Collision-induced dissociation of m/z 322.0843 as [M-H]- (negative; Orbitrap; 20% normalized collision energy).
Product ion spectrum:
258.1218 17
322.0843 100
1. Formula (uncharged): C12H16F3N3O2S
2. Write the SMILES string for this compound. C1(NS(=O)(=O)c2cccnc2C(F)(F)F)CCN(C)CC1
